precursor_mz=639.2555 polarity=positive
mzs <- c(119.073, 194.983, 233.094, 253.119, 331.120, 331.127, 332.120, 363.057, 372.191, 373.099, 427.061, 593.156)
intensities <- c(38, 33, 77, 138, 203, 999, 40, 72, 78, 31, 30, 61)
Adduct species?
[2M+Na]+
Assigned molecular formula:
C16H18F2N2O2
Ion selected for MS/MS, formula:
C32H36F4N4NaO4+
RDBE:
8
Molecular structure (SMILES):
O=C1CCCC(C(=O)NC2CCCc3c(F)cc(F)cc32)N1
MS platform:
Bruker timsTOF Pro 2
CE:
20/40/60 eV combined
Collision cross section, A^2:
244.6
